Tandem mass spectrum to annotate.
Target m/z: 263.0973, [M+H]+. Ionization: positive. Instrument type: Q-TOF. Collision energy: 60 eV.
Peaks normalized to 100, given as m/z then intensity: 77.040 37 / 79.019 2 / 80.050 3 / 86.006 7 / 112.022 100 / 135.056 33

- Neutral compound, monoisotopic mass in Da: 262.0888
- What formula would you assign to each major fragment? 135.056 C7H7N2O+, 112.022 C5H6NS+, 86.006 C3H4NS+
- Neutral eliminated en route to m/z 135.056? C5H8N2S
- Deduce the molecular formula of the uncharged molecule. C12H14N4OS
- Substructures: amide, pyrazole, thiazole
- Translate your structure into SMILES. CC(NC(=O)c1cc(C2CC2)[nH]n1)c1nccs1
